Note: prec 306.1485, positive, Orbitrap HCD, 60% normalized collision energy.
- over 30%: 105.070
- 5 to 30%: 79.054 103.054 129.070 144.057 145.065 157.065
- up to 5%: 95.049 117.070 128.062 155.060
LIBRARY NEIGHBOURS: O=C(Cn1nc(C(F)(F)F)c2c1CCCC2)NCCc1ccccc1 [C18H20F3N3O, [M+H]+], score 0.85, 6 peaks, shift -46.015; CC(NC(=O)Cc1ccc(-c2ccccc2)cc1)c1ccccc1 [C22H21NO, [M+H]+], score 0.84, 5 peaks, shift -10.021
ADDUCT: [M+H]+
FORMULA: C20H19NO2
SMILES: CC(NC(=O)COc1cccc2ccccc12)c1ccccc1
